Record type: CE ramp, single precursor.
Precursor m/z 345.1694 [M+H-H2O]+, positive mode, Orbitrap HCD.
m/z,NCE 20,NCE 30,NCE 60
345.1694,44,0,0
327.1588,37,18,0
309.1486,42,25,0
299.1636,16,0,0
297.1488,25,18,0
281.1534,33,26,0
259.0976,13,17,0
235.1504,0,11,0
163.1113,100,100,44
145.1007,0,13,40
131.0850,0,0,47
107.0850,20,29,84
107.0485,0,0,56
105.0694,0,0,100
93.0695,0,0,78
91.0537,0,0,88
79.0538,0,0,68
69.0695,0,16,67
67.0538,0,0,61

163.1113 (C11H15O+) rules the low-energy spectrum, and 105.0694 (C8H9+) rules the high-energy one.
Fragments	327.1588 C20H23O4+, 309.1486 C20H21O3+, 299.1636 C19H23O3+, 297.1488 C19H21O3+, 281.1534 C19H21O2+, 259.0976 C15H15O4+, 163.1113 C11H15O+, 145.1007 C11H13+
Formula	C20H26O6
Class	Prenol lipids
Smiles	C=C1C(=O)C23CC1CC(O)C2C12COC(O)C1C(C)(C)CCC2OC3=O
Name	Nodosin
